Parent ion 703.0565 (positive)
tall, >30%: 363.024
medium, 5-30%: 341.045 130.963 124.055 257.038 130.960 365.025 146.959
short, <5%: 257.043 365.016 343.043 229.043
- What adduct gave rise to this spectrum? [2M+Na]+
- Composition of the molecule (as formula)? C14H13FN2O3S2
- Identify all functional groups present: lactam, sulfonamide, benzene ring, thiophene, aryl fluoride
- Please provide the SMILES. O=C1C(NS(=O)(=O)c2cccs2)CCN1c1ccccc1F
- MS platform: Bruker timsTOF Pro 2
- Which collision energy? 60 eV
- CCS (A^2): 247.6
